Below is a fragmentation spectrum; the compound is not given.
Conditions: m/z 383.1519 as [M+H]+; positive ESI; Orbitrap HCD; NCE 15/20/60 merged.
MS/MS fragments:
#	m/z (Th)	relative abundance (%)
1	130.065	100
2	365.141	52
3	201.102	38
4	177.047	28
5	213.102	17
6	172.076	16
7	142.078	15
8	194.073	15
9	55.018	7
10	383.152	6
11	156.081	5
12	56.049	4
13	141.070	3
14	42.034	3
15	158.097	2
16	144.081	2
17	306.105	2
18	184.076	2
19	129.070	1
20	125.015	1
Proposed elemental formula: C22H23ClN2O2. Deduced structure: O=C(CCc1c[nH]c2ccccc12)N1CCC(O)(c2ccc(Cl)cc2)CC1.
